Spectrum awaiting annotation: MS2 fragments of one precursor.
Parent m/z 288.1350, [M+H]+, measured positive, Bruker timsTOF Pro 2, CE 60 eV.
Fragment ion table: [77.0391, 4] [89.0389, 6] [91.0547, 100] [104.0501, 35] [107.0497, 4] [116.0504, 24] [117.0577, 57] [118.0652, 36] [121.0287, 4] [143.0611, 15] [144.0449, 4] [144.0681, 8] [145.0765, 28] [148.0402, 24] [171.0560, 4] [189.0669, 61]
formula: C15H17N3O3
smiles: CC(=O)NCC(C)OC(=O)c1ccc(-n2ccnc2)cc1
